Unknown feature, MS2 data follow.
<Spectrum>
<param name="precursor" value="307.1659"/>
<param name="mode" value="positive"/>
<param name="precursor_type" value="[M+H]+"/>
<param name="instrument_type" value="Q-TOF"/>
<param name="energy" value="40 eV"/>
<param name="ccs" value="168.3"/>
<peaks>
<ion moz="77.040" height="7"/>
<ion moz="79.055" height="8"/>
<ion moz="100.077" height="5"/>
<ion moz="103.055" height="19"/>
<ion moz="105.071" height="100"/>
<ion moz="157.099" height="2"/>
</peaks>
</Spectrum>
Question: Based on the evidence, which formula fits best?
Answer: C16H22N2O4
Question: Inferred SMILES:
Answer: NC(=O)C1(O)CCCN(C(=O)COCCc2ccccc2)C1
